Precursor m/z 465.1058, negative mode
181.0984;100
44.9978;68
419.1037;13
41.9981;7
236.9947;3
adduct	[M+HCOO]-
neutral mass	420.1075
formula	C21H22ClFN2O2S
fragments	181.0984 C9H13N2O2-; 41.9981 CNO-
groups	amide, benzene ring, aryl fluoride, aryl chloride
name	2-[(4-chlorophenyl)sulfanyl]-N-(4-acetamidocyclohexyl)-6-fluorobenzamide
smiles	C1(NC(=O)c2c(F)cccc2Sc2ccc(Cl)cc2)CCC(NC(C)=O)CC1
instrument	Orbitrap ID-X
collision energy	NCE 20%
